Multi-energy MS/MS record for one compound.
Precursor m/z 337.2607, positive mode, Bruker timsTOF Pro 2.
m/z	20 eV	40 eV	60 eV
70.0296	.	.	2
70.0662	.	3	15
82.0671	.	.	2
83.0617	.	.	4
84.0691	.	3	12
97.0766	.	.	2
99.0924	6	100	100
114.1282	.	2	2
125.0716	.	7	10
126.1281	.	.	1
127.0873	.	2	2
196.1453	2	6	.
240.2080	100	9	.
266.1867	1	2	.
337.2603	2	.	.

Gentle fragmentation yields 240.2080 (C13H26N3O+) as the main ion, while stronger fragmentation makes 99.0924 (C5H11N2+) the main ion.
Adduct: [M+H]+
Fragments: 240.2080 C13H26N3O+; 99.0924 C5H11N2+; 84.0691 C4H8N2+; 70.0662 C4H8N+
Formula: C18H32N4O2
Smiles: C=CC(C)NC(=O)N1CCN(CC(=O)N2CC(C)CC(C)C2)CC1
